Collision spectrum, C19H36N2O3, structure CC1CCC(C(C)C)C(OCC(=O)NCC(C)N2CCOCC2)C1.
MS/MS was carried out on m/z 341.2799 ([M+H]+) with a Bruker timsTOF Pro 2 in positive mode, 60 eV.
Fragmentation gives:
# Big peaks [30-100%]
116.071 [C5H10NO2+]; 83.086 [C6H11+]
# Mid-size peaks [5-30%]
128.107 [C7H14NO+]; 97.101 [C7H13+]; 88.076 [C4H10NO+]; 81.069 [C6H9+]; 70.065 [C4H8N+]; 69.070 [C5H9+]
# Small peaks [0-5%]
84.081 [C5H10N+]; 79.054 [C6H7+]
CCS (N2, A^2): 194.2
